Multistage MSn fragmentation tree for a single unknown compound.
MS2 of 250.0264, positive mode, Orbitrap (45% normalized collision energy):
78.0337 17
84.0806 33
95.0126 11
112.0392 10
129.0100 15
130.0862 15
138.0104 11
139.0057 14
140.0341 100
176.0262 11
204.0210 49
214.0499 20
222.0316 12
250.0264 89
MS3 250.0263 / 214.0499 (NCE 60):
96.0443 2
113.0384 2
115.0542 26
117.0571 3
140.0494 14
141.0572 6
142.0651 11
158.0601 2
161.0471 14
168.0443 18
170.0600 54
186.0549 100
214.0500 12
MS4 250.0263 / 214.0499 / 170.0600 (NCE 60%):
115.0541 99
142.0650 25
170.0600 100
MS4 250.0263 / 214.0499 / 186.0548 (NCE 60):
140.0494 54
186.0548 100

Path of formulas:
C12H9ClNO3+, minus ClH gives C12H8NO3+, minus CO2 gives C11H8NO+
C12H9ClNO3+, minus ClH gives C12H8NO3+, minus CO gives C11H8NO2+
Ionized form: [M+H]+
Empirical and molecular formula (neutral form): C12H8ClNO3
Connectivity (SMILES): O=C(O)c1ccc(=O)n(-c2cccc(Cl)c2)c1
